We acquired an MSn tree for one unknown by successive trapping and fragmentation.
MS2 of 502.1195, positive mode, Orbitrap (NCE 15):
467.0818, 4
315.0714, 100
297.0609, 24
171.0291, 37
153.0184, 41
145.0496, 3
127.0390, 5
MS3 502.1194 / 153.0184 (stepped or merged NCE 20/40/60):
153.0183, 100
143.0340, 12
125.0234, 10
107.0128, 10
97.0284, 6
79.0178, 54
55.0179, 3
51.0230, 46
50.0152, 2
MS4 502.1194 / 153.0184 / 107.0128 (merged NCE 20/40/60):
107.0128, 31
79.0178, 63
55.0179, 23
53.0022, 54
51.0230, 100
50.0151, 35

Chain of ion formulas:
C20H24NO14+, minus C13H19NO10 gives C7H5O4+, minus CH2O2 gives C6H3O2+
The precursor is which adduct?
[M+NH4]+
What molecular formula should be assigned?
C20H20O14
Assigned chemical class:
Phenylpropanoids and polyketides > Tannins
How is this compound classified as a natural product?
Shikimates and Phenylpropanoids > Phenolic acids (C6-C1) > Gallotannins
Output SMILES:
O=C(OCC1OC(OC(=O)c2cc(O)c(O)c(O)c2)C(O)C(O)C1O)c1cc(O)c(O)c(O)c1
Natural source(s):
Phyllanthus emblica, Terminalia chebula, Vachellia tortilis, among others
